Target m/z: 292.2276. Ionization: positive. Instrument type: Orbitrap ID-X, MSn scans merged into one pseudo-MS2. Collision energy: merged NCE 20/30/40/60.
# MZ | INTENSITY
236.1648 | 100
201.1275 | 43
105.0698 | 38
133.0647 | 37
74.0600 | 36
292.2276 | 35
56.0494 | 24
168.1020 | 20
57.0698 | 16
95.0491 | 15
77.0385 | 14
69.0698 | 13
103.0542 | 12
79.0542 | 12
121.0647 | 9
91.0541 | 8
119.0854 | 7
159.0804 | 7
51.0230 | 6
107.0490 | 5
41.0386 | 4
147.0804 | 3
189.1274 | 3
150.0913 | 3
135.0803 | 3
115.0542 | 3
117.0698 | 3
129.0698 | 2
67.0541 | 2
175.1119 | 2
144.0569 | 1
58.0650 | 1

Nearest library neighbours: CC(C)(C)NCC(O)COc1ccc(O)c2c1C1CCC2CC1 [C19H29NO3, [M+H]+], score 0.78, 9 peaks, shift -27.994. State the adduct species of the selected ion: [M+H]+. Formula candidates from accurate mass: C18H29NO2 (+1.7 ppm), C15H30FNO3 (-2.2 ppm), C13H30ClN5 (+4.6 ppm); 4 CHNOPSFCl formulas within 5 ppm. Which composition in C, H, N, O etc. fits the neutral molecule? C18H29NO2. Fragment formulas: 236.1648 C14H22NO2+, 201.1275 C14H17O+, 168.1020 C9H14NO2+, 133.0647 C9H9O+, 105.0698 C8H9+, 74.0600 C3H8NO+, 57.0698 C4H9+, 56.0494 C3H6N+. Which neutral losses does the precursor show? C4H8 (butene) to 236.1648. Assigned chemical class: Phenol ethers. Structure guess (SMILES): CC(C)(C)NCC(O)COc1ccccc1C1CCCC1. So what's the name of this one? penbutolol.
